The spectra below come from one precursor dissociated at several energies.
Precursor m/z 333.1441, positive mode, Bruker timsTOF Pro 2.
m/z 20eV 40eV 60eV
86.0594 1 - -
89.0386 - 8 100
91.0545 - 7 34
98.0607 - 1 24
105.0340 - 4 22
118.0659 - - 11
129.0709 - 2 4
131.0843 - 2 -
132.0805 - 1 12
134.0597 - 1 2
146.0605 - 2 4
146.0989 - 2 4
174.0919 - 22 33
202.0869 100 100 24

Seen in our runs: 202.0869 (C12H12NO2+) tops the low-energy scan, 89.0386 (C7H5+) tops the high-energy scan.
Give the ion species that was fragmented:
[M+H]+
Key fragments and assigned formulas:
202.0869 C12H12NO2+, 174.0919 C11H12NO+, 132.0805 C9H10N+, 118.0659 C8H8N+, 105.0340 C7H5O+, 98.0607 C5H8NO+, 91.0545 C7H7+, 89.0386 C7H5+
Formula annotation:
C17H20N2O5
Output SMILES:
C(c1ccc(C(=O)N2CCOCC2C(=O)O)cc1)N1CCCC1=O
